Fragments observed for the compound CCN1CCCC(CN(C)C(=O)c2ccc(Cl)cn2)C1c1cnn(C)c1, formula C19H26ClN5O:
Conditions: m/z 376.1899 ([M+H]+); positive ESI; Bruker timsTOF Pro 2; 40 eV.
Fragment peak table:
95.0611	65	C5H7N2+
111.9954	30	C5H3ClN+
135.0922	100	C8H11N2+
139.9904	65	C6H3ClNO+
161.1082	17	C10H13N2+
183.0324	41	C8H8ClN2O+
206.1659	26	C12H20N3+
303.1382	47	C16H20ClN4+
